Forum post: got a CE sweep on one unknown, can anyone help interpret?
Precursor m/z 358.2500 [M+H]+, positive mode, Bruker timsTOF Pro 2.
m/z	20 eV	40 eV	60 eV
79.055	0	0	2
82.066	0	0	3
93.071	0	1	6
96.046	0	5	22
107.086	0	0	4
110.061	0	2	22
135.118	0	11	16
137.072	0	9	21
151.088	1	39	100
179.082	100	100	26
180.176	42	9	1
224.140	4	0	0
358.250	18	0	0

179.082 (C9H11N2O2+) is most intense at low collision energy but is overtaken by 151.088 (C8H11N2O+) at high collision energy.
Q: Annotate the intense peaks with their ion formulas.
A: 180.176 C12H22N+; 179.082 C9H11N2O2+; 151.088 C8H11N2O+; 137.072 C7H9N2O+; 135.118 C10H15+; 110.061 C6H8NO+; 96.046 C5H6NO+
Q: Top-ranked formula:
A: C21H31N3O2
Q: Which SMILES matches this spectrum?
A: C1C2CC3CC(C2)C(N(CC)C(=O)CCc2c(C)nc(C)[nH]c2=O)C1C3
